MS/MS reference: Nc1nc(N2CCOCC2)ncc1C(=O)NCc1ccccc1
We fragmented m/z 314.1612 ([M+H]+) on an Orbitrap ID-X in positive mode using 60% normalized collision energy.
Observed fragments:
86.0598 5 C4H8NO+
91.0539 39 C7H7+
94.0398 4 C4H4N3+
95.0237 15
113.0707 7
135.0663 4 C6H7N4+
136.0504 2 C6H6N3O+
163.0613 7 C7H7N4O+
207.0876 100 C9H11N4O2+
